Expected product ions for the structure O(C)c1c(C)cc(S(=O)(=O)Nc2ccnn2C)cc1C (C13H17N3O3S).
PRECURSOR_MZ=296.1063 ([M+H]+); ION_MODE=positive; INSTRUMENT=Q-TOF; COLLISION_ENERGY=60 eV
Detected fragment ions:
High (> 30 %): [96.056 [C4H6N3+]]
Mid (5–30 %): [69.046 [C3H5N2+],77.040 [C6H5+],79.055,91.055 [C7H7+],103.055 [C8H7+],105.071 [C8H9+]]
Low (≤ 5 %): [79.030 [C4H3N2+]]
